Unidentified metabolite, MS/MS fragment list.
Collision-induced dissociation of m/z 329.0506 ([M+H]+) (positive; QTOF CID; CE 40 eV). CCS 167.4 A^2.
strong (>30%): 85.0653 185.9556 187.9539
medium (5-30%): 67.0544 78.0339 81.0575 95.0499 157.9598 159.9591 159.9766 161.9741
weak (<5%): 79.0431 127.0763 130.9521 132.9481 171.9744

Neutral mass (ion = [M+H]+): 329.0506 - 1.0073 = 328.0433 Da.
Elemental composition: C13H17BrN2O3, +3.3 ppm, RDBE 6.
Given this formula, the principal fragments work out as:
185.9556 C6H5BrNO+, loss of C7H13NO2
159.9766 C5H7BrN+, loss of C8H11NO3
157.9598 C5H5BrN+, loss of C8H13NO3
85.0653 C5H9O+, loss of C8H9BrN2O2
81.0575 C5H7N+, loss of C8H11BrNO3
78.0339 C5H4N+, loss of C8H14BrNO3
67.0544 C5H7+, loss of C8H11BrN2O3
With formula C13H17BrN2O3, the structure that explains the spectrum is C1CC1C(CC(=O)OC)NC(=O)c1cc(Br)cn1C.
